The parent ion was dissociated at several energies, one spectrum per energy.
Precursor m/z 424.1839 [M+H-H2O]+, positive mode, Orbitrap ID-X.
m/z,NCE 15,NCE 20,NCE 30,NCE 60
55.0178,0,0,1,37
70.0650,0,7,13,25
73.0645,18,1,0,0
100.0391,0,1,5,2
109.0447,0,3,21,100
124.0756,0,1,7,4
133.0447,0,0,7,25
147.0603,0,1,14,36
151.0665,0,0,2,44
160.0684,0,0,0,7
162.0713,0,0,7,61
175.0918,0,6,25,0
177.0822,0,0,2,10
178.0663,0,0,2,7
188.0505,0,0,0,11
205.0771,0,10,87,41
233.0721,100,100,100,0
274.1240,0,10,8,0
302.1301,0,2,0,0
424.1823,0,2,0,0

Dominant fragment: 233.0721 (C12H10FN2O2+) at low energy, 109.0447 (C7H6F+) at high energy.
1. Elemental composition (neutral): C24H25F2N3O3
2. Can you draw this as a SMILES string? Cc1cc(-c2noc(CCC(=O)N3CCCC3CC(O)c3ccc(F)cc3)n2)ccc1F
